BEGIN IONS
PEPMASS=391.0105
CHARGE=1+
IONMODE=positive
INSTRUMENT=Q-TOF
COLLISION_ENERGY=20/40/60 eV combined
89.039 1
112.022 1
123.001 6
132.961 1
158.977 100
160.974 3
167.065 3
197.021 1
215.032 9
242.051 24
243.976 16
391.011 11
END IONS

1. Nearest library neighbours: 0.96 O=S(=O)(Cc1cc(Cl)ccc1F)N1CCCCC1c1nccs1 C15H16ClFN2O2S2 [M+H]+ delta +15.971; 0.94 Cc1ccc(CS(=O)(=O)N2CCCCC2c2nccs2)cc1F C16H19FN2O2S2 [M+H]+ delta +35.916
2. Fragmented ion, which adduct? [M+H]+
3. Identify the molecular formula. C15H16Cl2N2O2S2
4. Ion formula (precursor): C15H17Cl2N2O2S2+
5. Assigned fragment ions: 243.976 C10H8Cl2NS+, 123.001 C5H3N2S+
6. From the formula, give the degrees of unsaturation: 8
7. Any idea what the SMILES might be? O=S(=O)(Cc1ccc(Cl)c(Cl)c1)N1CCCCC1c1nccs1
